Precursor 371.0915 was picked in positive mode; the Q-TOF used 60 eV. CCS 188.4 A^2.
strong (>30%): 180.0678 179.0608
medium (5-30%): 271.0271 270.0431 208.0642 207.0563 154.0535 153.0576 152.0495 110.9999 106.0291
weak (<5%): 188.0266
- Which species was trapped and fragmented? [M+H]+
- Neutral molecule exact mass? 370.0833
- Anyone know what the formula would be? C18H15ClN4O3
- What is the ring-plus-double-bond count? 13
- functional_groups: amide; lactam; benzene ring; piperazine; furan; pyrazole; aryl chloride
- Structure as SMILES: O=C1CN(C(=O)c2cc(-c3ccco3)n(-c3cccc(Cl)c3)n2)CCN1
